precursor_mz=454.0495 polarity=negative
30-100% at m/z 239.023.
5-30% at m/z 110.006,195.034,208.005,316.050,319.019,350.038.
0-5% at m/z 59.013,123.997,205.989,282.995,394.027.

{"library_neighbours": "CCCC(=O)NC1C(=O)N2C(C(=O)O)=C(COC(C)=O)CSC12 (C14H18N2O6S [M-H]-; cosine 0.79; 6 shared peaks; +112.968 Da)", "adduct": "[M-H]-", "formula": "C16H17N5O7S2", "precursor_ion": "C16H16N5O7S2-", "fragments": "394.027 C14H12N5O5S2-, 123.997 C4H2N3S-, 110.006 C5H4NS-", "class": "Lactams / Beta lactams", "np_class": "Amino acids and Peptides; β-lactams; Cephalosporins", "smiles": "CON=C(C(=O)NC1C(=O)N2C(C(=O)O)=C(COC(C)=O)CSC12)c1csc(N)n1", "name": "cefotaxime", "instrument": "Orbitrap ID-X", "collision_energy": "NCE 15%"}
